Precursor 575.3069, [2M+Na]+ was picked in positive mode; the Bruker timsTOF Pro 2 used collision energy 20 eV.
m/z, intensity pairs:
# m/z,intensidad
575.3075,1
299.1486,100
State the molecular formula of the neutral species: C14H20N4O2
